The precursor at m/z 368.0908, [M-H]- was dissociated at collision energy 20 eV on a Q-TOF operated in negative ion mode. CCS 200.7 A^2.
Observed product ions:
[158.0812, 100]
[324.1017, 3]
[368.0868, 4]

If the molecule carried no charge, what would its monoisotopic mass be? 369.0979
Fragment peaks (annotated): 324.1017 C16H19ClNO4-, 158.0812 C7H12NO3-
Formula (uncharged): C17H20ClNO6
What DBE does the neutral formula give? 8
Identify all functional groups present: carboxylic acid; amide; benzene ring; aryl chloride
Any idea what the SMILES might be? O=C(O)CN(C(=O)Cc1cc(Cl)c2c(c1)OCCO2)C1CCOCC1
